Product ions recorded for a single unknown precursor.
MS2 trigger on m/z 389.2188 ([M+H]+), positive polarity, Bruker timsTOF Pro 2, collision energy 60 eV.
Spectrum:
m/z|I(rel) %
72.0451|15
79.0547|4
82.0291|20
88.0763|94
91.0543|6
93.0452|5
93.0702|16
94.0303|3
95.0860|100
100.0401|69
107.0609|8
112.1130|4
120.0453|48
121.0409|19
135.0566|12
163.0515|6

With [M+H]+ as the ion type, we get M = 389.2188 - 1.0073 = 388.2115.
For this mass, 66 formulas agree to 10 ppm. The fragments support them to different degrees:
C13H28N10O2S -0.6 ppm, 100%
C20H28N4O4 +1.2 ppm, 100%
C14H29N8O3P +3.9 ppm, 100%
C13H25FN10O3 +5.2 ppm, 100%
C18H25FN8O -5.2 ppm, 100%
Rather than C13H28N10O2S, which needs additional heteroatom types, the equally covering C20H28N4O4 is selected (+1.2 ppm, RDBE 9).
Annotated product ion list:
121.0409 C6H5N2O+, loss of C14H24N2O3
95.0860 C7H11+, loss of C13H18N4O4
93.0702 C7H9+, loss of C13H20N4O4
88.0763 C4H10NO+, loss of C16H19N3O3
82.0291 C4H4NO+, loss of C16H25N3O3
Substructures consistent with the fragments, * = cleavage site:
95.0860 *CC1(*)CCCCC1
93.0702 *CC1(*)CCCCC1
88.0763 *N1CCOCC1
82.0291 *CCC(=O)NC*
Record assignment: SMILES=O=C(CCc1nc(-c2ccco2)no1)NCC1(N2CCOCC2)CCCCC1; formula=C20H28N4O4
